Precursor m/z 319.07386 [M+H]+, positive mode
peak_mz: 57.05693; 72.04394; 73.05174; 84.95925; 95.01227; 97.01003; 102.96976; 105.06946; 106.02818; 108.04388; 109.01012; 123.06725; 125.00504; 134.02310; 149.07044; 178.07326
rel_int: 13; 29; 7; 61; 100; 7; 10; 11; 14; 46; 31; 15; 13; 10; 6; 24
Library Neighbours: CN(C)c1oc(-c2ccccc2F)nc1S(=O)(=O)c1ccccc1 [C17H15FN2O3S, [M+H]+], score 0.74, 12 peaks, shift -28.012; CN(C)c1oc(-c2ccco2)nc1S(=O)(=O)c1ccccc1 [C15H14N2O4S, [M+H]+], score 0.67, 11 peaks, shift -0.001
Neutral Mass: 318.0674
Formula: C15H14N2O4S
Groups: aniline nitrogen; sulfonamide; benzene ring
Smiles: CN(c1ccccc1)S(=O)(=O)c1ccc2c(c1)oc(=O)n2C
Instrument: Orbitrap ID-X
Collision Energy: 60% (normalized)
